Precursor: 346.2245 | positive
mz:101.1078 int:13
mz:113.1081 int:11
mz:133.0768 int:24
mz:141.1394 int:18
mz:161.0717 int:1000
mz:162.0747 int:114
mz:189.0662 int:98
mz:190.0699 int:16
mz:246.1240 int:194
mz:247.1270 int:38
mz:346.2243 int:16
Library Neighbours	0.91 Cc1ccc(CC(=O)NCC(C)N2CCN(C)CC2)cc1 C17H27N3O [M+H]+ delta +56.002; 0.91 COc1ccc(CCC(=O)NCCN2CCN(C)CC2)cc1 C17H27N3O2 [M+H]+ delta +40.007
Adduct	[M+H]+
Neutral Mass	345.2165
Formula	C18H27N5O2
Fragments	246.1240 C13H16N3O2+; 189.0662 C10H9N2O2+; 161.0717 C9H9N2O+
Name	2-(3-methyl-2-oxo-2,3-dihydro-1H-1,3-benzodiazol-1-yl)-N-[3-(4-methylpiperazin-1-yl)propyl]acetamide
Smiles	c1(=O)n(C)c2ccccc2n1CC(=O)NCCCN1CCN(C)CC1
Instrument	Bruker timsTOF Pro 2
Collision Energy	40 eV
Ccs	181.2
